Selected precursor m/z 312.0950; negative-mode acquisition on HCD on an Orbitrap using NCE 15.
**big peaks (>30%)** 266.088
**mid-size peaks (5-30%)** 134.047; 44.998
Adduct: [M+HCOO]-
Formula: C10H13N5O4
Fragments: 266.088 C10H12N5O4-; 134.047 C5H4N5-
